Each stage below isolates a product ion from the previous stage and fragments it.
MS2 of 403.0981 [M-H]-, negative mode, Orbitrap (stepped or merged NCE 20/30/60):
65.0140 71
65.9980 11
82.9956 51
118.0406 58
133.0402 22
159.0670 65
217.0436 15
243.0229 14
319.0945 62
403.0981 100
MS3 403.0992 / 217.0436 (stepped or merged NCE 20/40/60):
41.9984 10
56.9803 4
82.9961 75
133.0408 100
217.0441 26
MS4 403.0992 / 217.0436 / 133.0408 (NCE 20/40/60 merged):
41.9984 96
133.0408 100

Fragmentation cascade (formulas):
C20H15N6O2S-, minus C9H6N4O gives C11H9N2OS-, minus C4H4S gives C7H5N2O-
Formula	C20H16N6O2S
Smiles	c1(NC(=O)c2cccs2)cccc(NC(=O)c2cnn(-c3ccccn3)c2N)c1
